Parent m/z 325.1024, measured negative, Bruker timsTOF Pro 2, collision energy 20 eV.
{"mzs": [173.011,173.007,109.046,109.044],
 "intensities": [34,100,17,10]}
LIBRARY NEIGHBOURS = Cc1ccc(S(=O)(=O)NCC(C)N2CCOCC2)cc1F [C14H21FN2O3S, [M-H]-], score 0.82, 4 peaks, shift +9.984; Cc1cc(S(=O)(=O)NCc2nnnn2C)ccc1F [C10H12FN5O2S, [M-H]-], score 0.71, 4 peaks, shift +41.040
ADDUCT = [M-H]-
CANDIDATE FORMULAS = C15H19FN2O3S (-1.1 ppm), C11H21ClFN4O2P (+6.8 ppm), C12H20ClF5O2 (+7.6 ppm); 66 CHNOPSFCl formulas within 10 ppm
FORMULA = C15H19FN2O3S
FRAGMENTS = 109.046 C7H6F-
RDBE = 7
SMILES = C1(NC(=O)C2CCCN2S(=O)(=O)c2cc(C)cc(F)c2)CC1
